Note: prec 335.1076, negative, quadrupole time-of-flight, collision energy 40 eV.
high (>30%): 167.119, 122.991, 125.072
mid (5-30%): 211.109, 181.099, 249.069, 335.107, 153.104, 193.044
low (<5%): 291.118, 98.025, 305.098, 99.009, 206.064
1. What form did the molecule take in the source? [M-H]-
2. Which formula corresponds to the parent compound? C16H20N2O4S
3. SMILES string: C1CC(N2CC(C(=O)O)CC2=O)CCN1C(=O)Cc1ccsc1
